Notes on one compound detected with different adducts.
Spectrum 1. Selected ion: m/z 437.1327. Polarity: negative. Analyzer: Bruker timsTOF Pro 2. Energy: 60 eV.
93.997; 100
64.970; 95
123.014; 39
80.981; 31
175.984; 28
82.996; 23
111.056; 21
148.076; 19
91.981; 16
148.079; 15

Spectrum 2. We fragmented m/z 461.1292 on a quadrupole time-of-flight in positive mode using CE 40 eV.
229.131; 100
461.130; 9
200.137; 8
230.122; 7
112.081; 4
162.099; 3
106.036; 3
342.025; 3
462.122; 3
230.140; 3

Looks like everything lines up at 438.1400 from 437.1327 as [M-H]-, 438.1400 from 461.1292 as [M+Na]+ neutral.
FORMULA: C19H26N4O4S2
FRAGMENTS: from the [M+Na]+ precursor, 229.131 C12H18N2NaO+
SMILES: c1cc(CN(CC)C(=O)NCc2ccc(S(=O)(=O)NC)s2)ccc1C(=O)N(C)C
